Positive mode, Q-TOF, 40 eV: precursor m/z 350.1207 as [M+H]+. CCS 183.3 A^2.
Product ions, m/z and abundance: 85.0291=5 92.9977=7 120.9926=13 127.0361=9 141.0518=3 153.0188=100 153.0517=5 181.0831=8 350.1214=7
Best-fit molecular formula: C18H17F2NO4. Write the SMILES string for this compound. COC(=O)c1coc(C(=O)N2CCC(c3ccc(F)c(F)c3)CC2)c1.
